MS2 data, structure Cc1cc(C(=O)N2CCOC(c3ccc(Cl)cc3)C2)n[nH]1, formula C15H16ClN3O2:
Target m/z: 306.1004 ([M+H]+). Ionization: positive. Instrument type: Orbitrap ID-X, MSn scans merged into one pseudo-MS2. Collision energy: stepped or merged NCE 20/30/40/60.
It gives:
M/Z  Rel. Int.  assignment
127.050  100
109.039  100  C5H5N2O+
152.082  84  C7H10N3O+
180.057  65  C10H11ClN+
198.068  41  C10H13ClNO+
306.100  35  C15H17ClN3O2+
108.055  26  C5H6N3+
54.034  21  C3H4N+
153.066  18  C7H9N2O2+
145.089  17  C10H11N+
53.038  13  C4H5+
116.062  11  C9H8+
